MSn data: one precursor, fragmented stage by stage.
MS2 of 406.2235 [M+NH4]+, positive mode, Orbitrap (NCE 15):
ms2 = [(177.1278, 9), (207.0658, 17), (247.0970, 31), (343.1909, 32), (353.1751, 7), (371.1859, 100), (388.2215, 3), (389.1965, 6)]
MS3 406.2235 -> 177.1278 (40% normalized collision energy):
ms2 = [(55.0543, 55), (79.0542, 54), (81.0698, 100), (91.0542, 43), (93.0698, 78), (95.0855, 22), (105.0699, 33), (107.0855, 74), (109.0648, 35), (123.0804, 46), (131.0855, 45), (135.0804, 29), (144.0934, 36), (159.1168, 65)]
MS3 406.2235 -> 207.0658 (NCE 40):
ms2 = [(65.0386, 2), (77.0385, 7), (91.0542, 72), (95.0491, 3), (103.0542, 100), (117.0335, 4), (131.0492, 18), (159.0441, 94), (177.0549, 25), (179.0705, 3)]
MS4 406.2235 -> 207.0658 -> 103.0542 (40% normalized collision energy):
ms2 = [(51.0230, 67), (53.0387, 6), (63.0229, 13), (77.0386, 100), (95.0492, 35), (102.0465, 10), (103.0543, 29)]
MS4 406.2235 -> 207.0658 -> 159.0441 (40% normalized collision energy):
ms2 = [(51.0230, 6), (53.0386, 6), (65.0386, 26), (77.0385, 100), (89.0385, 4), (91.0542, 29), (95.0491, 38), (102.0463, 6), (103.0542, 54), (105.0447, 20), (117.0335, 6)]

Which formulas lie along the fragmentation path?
C22H32NO6+ -(C10H15NO5)-> C12H17O+
C22H32NO6+ -(C11H21NO2)-> C11H11O4+ -(C3H4O4)-> C8H7+
C22H32NO6+ -(C11H21NO2)-> C11H11O4+ -(CH4O2)-> C10H7O2+
FORMULA	C22H28O6
CLASS	Prenol lipids / Terpene lactones
SMILES	COc1c(C)c2c(c(O)c1CC=C(C)CCC=C(C)CCC(=O)O)C(=O)OC2
NAME	Mycophenolic acid IV
